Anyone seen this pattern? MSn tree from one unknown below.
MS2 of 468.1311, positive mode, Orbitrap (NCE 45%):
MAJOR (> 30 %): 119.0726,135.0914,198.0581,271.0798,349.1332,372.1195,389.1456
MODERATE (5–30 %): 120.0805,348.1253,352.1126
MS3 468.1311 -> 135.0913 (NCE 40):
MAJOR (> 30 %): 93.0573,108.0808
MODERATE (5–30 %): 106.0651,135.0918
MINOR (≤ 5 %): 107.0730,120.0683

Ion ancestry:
C20H21F3N5O3S+ -(C12H10F3N3O3S)-> C8H11N2+
1. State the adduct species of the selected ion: [M+H]+
2. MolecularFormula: C20H20F3N5O3S
3. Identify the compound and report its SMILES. CN(c1cccc(CNc2nc(Nc3ccc(O)cc3)ncc2C(F)(F)F)c1)S(C)(=O)=O
